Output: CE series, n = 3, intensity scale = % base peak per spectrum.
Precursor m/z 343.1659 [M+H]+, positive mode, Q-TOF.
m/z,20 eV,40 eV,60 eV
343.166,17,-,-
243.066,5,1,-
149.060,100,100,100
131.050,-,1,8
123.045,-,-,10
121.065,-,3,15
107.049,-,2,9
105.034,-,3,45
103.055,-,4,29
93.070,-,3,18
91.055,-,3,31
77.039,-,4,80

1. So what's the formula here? C19H22N2O4
2. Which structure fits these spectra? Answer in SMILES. O1CCOc2cccc(CNC3CCN(C(=O)c4ccoc4)CC3)c21
